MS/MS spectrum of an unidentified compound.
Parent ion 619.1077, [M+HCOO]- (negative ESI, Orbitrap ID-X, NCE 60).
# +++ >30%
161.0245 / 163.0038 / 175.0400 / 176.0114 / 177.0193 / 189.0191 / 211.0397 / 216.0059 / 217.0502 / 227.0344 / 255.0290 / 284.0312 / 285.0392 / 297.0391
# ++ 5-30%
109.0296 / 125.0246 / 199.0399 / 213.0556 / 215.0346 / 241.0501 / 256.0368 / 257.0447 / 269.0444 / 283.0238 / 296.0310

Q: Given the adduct [M+HCOO]-, what is the neutral mass? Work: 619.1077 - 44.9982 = 574.1095 Da.
A 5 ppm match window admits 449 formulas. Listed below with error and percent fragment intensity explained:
C29H25F3O5S2 -0.1 ppm, 100%
C20H24Cl2N8O8 +0.1 ppm, 100%
C23H19FN6O11 -0.2 ppm, 100%
C30H22O12 -2.8 ppm, 100%
Coverage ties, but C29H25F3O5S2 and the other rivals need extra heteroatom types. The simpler C30H22O12 is right (-2.8 ppm; RDBE 20).
Explained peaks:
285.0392 C15H9O6-, loss of C16H14O8
255.0290 C14H7O5-, loss of C17H16O9
177.0193 C9H5O4-, loss of C22H18O10
176.0114 C9H4O4-, loss of C22H19O10
163.0038 C8H3O4-, loss of C23H20O10
Likely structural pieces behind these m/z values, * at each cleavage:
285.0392 *C(=O)C1(*)c2c(O)cc(O)cc2OC1c1ccc(O)c(O)c1
255.0290 *C1(*)c2c(O)cc(O)cc2OC1c1ccc(O)c(O)c1
Name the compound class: Phenylpropanoids and polyketides > 2-arylbenzofuran flavonoids
These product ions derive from c1cc(C2Oc3c(c(O)cc4c3C3(C(=O)O4)c4c(O)cc(O)cc4OC3c3ccc(O)c(O)c3)CC2O)cc(O)c1O, molecular formula C30H22O12.
Be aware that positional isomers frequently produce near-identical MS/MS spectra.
